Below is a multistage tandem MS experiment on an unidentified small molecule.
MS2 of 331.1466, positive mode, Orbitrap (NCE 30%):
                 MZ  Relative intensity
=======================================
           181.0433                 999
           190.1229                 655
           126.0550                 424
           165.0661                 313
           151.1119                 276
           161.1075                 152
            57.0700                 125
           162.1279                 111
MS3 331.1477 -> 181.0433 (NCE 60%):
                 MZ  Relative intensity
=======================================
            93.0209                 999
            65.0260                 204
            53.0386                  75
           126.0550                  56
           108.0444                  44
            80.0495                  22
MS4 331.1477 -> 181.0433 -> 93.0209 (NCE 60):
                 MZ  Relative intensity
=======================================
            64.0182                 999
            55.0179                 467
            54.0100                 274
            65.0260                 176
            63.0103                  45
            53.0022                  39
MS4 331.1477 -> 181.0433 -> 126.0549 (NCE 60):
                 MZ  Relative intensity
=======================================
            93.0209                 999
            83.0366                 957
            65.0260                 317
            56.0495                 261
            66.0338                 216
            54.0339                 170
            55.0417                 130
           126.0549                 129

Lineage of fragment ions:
C18H23N2O2S+ -(C10H14O)-> C8H9N2OS+ -(C3H6NS)-> C5H3NO+
Which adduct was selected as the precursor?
[M+H]+
State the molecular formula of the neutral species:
C18H22N2O2S
State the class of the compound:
Phenylpropanes
Structure, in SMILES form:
COc1cccc(N(C)C(=S)Oc2cccc(C(C)(C)C)c2)n1
Identity:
Pyributicarb
